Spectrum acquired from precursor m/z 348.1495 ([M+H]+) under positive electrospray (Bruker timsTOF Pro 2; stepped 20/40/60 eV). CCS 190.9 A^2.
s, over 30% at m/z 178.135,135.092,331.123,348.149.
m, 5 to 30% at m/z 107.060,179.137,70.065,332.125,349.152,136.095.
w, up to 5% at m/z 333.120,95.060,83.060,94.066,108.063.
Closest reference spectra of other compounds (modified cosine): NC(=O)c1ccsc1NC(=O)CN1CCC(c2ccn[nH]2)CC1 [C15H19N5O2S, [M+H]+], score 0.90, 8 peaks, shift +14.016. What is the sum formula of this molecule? C16H21N5O2S. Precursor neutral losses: H3N (ammonia) to 331.123. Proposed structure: n1(C)cc(C2CCN(CC(=O)Nc3sccc3C(N)=O)CC2)cn1.
